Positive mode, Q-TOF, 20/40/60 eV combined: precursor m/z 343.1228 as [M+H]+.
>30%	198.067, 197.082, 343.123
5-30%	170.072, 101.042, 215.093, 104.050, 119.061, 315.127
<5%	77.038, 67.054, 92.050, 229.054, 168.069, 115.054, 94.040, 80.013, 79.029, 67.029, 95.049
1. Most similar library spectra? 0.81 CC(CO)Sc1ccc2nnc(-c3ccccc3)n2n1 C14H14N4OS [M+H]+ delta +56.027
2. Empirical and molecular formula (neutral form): C17H18N4O2S
3. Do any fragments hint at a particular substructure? 77.038 = phenyl
4. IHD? 11
5. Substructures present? carboxylic acid, thioether, benzene ring
6. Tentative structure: CCCCC(Sc1ccc2nnc(-c3ccccc3)n2n1)C(=O)O
7. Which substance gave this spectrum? 2-({3-phenyl-[1,2,4]triazolo[4,3-b]pyridazin-6-yl}sulfanyl)hexanoic acid
